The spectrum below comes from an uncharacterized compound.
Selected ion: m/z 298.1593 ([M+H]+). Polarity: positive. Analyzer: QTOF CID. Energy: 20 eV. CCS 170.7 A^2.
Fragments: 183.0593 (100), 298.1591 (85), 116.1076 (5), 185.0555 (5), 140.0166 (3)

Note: [M+H]+ assumed; M = 298.1593 - 1.0073 = 297.1520 Da.
10 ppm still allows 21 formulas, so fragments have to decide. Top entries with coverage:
C14H23N3O2S +3.1 ppm, 95%
C13H25ClFNO3 +4.5 ppm, 93%
C12H25FNO4P +5.0 ppm, 93%
Candidate C14H23N3O2S preferred (+3.1 ppm, RDBE 5); candidates such as C13H25ClFNO3 achieve the same coverage only with more heteroatom kinds.
So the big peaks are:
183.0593 C8H11N2OS+, loss of C6H13NO
116.1076 C6H14NO+, loss of C8H10N2OS
Annotated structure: N-[2-(2,2-dimethylmorpholin-4-yl)ethyl]-2,4-dimethyl-1,3-thiazole-5-carboxamide (C14H23N3O2S), CC1(C)CN(CCNC(=O)c2sc(C)nc2C)CCO1
